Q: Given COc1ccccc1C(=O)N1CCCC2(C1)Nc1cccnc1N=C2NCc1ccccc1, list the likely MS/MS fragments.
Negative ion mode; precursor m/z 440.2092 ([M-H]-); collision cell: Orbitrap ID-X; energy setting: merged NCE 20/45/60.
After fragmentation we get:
• 440.2091 — 1.00,
• 118.0404 — 0.63,
• 333.1351 — 0.62,
• 136.0396 — 0.41,
• 213.1137 — 0.27,
• 172.0873 — 0.15,
• 301.1087 — 0.14,
• 198.0903 — 0.12
